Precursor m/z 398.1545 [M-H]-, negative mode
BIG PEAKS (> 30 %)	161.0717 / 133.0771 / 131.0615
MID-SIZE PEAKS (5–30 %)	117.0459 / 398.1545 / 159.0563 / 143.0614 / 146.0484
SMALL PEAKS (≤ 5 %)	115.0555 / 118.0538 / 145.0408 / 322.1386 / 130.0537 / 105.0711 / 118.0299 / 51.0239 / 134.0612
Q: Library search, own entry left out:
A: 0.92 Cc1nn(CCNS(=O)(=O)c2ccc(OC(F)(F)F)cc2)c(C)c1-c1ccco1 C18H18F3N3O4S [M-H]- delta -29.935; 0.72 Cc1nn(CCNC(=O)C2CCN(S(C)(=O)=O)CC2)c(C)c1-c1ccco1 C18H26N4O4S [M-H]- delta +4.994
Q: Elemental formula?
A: C21H25N3O3S
Q: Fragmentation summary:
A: 161.0717 C9H9N2O-; 133.0771 C8H9N2-; 131.0615 C8H7N2-
Q: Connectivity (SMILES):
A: Cc1nn(CCNS(=O)(=O)c2ccc3c(c2)CCCC3)c(C)c1-c1ccco1
Q: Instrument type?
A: Orbitrap ID-X, MSn scans merged into one pseudo-MS2
Q: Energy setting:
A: merged NCE 20/40/45/60
